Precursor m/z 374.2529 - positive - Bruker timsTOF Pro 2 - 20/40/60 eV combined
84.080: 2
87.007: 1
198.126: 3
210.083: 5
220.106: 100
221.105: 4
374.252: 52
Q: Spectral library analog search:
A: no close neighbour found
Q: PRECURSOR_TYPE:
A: [M+Na]+
Q: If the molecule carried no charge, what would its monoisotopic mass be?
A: 351.2634
Q: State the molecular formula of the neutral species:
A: C18H33N5O2
Q: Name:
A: N-{1-[(methylcarbamoyl)methyl]piperidin-4-yl}-3-(pyrrolidin-1-yl)piperidine-1-carboxamide
Q: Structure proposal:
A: CNC(=O)CN1CCC(NC(=O)N2CCCC(N3CCCC3)C2)CC1
